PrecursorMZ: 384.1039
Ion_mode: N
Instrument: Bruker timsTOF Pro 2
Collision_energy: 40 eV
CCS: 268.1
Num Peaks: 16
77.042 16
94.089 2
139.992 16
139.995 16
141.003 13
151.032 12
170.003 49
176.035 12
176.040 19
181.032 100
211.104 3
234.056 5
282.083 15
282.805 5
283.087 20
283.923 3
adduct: [M+Cl]-
neutral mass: 349.1348
fragments: 282.083 C13H16NO4S-; 181.032 C9H9O2S-; 141.003 C6H5O2S-
formula: C18H23NO4S
smiles: O=C(NCC1(C2(O)CCC2)CC1)C1CCS(=O)(=O)c2ccccc21
name: N-{[1-(1-hydroxycyclobutyl)cyclopropyl]methyl}-1,1-dioxo-3,4-dihydro-2H-1lambda6-benzothiopyran-4-carboxamide
